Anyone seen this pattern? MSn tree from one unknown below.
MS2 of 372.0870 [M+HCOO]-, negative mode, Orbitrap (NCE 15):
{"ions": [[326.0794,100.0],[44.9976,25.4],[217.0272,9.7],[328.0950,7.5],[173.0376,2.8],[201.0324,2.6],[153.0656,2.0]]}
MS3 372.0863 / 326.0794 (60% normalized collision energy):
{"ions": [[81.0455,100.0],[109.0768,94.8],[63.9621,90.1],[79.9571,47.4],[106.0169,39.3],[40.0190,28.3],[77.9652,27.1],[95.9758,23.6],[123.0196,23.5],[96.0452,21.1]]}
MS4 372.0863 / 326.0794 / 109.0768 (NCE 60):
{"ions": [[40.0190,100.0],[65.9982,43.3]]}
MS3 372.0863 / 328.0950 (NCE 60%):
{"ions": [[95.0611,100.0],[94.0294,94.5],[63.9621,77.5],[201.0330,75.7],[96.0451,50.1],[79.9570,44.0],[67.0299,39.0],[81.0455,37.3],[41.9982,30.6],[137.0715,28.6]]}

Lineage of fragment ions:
C14H18N3O7S-, minus CH2O2 gives C13H16N3O5S-, minus C7H7NO5S gives C6H9N2-
C14H18N3O7S-, minus CO2 gives C13H18N3O5S-
Question: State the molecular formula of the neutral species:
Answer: C13H17N3O5S
Question: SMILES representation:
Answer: CCN1C=C(C(=O)OCc2c(C)noc2C)C(C)=NS1(=O)=O
Question: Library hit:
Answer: (3,5-DIMETHYL-4-ISOXAZOLYL)METHYL 2-ETHYL-5-METHYL-2H-1,2,6-THIADIAZINE-4-CARBOXYLATE 1,1-DIOXIDE
